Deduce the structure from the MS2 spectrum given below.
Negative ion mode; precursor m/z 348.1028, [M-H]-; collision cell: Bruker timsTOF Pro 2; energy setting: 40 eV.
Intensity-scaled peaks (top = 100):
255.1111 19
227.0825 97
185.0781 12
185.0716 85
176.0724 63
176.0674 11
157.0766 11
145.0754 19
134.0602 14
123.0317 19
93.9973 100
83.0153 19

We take [M-H]-, so the intact neutral weighs 348.1028 + 1.0073 = 349.1101 Da.
Taking C16H19N3O4S from the 85 candidates at 10 ppm (+1.3 ppm error, RDBE 9).
Fragment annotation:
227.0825 C13H11N2O2-, loss of C3H7NO2S
185.0716 C11H9N2O-, loss of C5H9NO3S
176.0724 C10H10NO2-, loss of C6H8N2O2S
145.0754 C9H9N2-, loss of C7H9NO4S
134.0602 C8H8NO-, loss of C8H10N2O3S
123.0317 C6H5NO2-, loss of C10H13N2O2S
93.9973 CH4NO2S-, loss of C15H14N2O2
Fragment-to-structure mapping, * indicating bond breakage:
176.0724 *c1cc(C(=O)N2CCCC2*)c(C)o1
145.0754 *N1CCCC1c1ccncc1
93.9973 *S(=O)(=O)NC
Note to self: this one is CNS(=O)(=O)c1cc(C(=O)N2CCCC2c2ccncc2)c(C)o1, C16H19N3O4S.
FYI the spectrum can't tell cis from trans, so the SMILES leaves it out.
